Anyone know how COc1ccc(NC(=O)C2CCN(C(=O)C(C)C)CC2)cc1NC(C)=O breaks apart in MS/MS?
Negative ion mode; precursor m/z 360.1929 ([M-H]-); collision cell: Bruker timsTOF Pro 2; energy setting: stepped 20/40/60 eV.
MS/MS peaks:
strong, over 30%: m/z 149.0359, 191.0465 [C9H7N2O3-], 345.1693 [C18H23N3O4-], 360.1932 [C19H26N3O4-]
medium, 5 to 30%: m/z 121.0417, 164.0595 [C8H8N2O2-], 330.1460 [C17H20N3O4-]
weak, up to 5%: m/z 122.0495, 232.1087 [C12H14N3O2-], 303.1588, 328.1664 [C18H22N3O3-]
CCS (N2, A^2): 199.4
